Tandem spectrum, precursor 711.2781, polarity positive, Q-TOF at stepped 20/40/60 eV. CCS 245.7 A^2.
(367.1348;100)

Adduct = [2M+Na]+
Formula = C18H18F2N4O
